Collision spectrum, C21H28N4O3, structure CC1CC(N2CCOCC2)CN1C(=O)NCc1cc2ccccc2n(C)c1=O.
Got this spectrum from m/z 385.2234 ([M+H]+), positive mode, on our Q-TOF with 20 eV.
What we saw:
- Small (up to 5%): 129.1028 385.2242
- Medium (5 to 30%): 172.0762 215.0819
- Large (over 30%): 171.1499
Collision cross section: 200.2
